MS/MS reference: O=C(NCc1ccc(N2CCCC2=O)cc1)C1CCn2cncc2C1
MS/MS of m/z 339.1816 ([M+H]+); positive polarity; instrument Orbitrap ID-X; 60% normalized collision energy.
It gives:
weak, below 5%: m/z 146.096 [C10H12N+] 162.091 [C10H12NO+]
medium, 5-30%: m/z 106.065 [C7H8N+] 131.085 [C10H11+] 69.033 [C4H5O+] 121.076 [C7H9N2+]
strong, above 30% of base peak: m/z 174.091 [C11H12NO+]
